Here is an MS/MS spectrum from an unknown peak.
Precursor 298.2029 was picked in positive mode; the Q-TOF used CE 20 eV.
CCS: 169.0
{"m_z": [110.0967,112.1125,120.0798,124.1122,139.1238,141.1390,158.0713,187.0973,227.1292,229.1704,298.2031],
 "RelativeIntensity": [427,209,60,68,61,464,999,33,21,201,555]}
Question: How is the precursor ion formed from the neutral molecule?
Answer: [M+H]+
Question: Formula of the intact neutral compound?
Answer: C17H23N5
Question: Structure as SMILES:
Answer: c1ccc(C(NCC2CCN(C3CC3)C2)c2nnc[nH]2)cc1
